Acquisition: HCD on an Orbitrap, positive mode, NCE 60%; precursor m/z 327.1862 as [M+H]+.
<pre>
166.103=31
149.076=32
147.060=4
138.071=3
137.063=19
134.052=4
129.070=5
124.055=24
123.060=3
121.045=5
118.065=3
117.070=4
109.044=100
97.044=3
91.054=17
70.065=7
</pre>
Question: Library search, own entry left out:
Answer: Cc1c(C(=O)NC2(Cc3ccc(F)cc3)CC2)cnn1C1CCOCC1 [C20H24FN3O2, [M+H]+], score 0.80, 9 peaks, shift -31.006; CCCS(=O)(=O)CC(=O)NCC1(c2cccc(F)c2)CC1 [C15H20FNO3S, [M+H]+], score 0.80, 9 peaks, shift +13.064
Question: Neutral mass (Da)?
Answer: 326.1794
Question: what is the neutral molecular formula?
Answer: C20H23FN2O
Question: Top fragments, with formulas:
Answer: 166.103 C10H13FN+, 149.076 C10H10F+, 137.063 C8H8FN+, 109.044 C7H6F+, 91.054 C7H7+
Question: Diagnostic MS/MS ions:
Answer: 109.044 = fluorobenzyl, 91.054 = benzyl/tropylium
Question: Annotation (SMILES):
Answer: O=C(NCCCc1ccccc1)NCC1(c2ccc(F)cc2)CC1
